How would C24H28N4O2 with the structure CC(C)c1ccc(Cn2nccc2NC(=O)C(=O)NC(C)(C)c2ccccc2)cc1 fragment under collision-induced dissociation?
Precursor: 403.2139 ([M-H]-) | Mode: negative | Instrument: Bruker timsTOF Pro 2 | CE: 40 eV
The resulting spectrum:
Strong, >30% | 214.136 [C13H16N3-]	81.033
Medium, 5-30% | 173.108	212.119 [C13H14N3-]	224.118 [C14H14N3-]
Weak, <5% | 94.041 [C4H4N3-]	403.213 [C24H27N4O2-]	240.113 [C14H14N3O-]
Ion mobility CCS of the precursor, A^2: 208.1
